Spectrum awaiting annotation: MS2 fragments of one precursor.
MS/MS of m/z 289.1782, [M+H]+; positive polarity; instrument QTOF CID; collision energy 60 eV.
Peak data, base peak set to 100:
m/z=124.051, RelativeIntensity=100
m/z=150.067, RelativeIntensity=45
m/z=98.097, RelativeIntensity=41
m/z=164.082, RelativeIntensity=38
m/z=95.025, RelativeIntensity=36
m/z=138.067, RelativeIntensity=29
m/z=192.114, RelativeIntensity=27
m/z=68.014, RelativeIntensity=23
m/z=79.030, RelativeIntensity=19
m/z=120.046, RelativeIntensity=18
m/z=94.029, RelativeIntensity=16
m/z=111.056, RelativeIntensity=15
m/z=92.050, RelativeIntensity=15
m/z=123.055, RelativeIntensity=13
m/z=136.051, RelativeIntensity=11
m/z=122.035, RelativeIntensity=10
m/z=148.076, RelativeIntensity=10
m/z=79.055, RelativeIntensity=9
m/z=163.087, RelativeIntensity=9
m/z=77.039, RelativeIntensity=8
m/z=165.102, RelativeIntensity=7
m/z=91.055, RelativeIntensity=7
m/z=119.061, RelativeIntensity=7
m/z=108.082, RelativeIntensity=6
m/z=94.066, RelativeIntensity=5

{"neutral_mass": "288.1699", "formula": "C14H20N6O", "smiles": "CCOc1cc(N2CCC(Cn3ccnn3)CC2)ncn1", "name": "4-ethoxy-6-{4-[(1H-1,2,3-triazol-1-yl)methyl]piperidin-1-yl}pyrimidine"}
